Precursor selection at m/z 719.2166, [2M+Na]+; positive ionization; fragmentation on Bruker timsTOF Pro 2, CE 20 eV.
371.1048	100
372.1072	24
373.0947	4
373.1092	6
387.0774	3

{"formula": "C17H20N2O4S"}
